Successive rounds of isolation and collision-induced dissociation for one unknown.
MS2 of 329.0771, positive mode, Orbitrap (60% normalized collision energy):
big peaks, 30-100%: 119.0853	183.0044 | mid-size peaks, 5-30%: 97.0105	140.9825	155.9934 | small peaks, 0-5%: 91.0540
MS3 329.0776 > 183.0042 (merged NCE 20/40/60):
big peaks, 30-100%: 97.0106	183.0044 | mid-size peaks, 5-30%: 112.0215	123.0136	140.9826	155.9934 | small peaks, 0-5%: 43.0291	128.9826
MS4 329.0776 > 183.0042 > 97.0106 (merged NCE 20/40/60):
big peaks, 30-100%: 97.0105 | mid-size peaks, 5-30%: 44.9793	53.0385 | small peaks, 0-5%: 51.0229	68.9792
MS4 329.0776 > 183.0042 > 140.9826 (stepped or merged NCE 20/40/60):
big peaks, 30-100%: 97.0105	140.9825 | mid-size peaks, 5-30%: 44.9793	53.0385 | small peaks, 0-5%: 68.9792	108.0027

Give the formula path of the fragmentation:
C17H17N2OS2+ -(C10H10O)-> C7H7N2S2+ -(CH2N2)-> C6H5S2+
ADDUCT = [M+H]+
FORMULA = C17H16N2OS2
SMILES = Cc1ccc(CC(=O)Nc2nc(-c3cccs3)cs2)c(C)c1
